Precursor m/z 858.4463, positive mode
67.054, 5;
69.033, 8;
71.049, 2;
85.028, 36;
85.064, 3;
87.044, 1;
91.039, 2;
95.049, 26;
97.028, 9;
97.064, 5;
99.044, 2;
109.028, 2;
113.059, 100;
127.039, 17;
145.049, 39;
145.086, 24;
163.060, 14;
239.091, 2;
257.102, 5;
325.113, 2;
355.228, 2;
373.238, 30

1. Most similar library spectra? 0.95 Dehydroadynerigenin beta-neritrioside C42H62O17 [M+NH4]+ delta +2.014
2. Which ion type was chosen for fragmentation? [M+NH4]+
3. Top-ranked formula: C42H64O17
4. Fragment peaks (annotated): 373.238 C23H33O4+, 163.060 C6H11O5+, 145.086 C7H13O3+, 145.049 C6H9O4+, 127.039 C6H7O3+, 113.059 C6H9O2+, 95.049 C6H7O+, 85.028 C4H5O2+
5. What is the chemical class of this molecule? Carbohydrates and carbohydrate conjugates
6. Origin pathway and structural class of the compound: Terpenoids / Steroids
7. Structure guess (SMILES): COC1CC(OC2CCC3(C)C(CCC45CCC(C6=CC(=O)OC6)C(C)(CCC43)C5=O)C2)OC(C)C1OC1OC(COC2OC(CO)C(O)C(O)C2O)C(O)C(O)C1O
8. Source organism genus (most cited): Nerium
9. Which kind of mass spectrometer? Orbitrap ID-X
10. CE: 30% (normalized)
